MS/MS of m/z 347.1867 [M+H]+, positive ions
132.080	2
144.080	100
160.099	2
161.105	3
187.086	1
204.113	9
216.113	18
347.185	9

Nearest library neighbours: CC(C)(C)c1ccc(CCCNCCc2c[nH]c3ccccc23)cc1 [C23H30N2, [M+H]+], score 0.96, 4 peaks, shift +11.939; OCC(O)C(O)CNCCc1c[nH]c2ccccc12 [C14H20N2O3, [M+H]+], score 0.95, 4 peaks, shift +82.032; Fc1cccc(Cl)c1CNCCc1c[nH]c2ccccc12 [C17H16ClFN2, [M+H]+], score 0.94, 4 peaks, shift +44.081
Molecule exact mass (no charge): 346.1794
Formula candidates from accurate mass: C21H22N4O (+0.2 ppm), C11H20F2N10O (+1.3 ppm), C15H29F3O3S (+1.4 ppm), C11H28F2N6S2 (+2.7 ppm); 23 CHNOPSFCl formulas within 5 ppm
So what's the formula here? C21H22N4O
Main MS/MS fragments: 216.113 C12H14N3O+; 204.113 C11H14N3O+; 144.080 C10H10N+
Double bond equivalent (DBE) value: 13
functional_groups: urea; benzene ring; indole
What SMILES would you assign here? CCn1cc(NC(=O)NCc2ccc3[nH]c(C)cc3c2)c2ccccc21
MS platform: Orbitrap ID-X
Collision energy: NCE 15
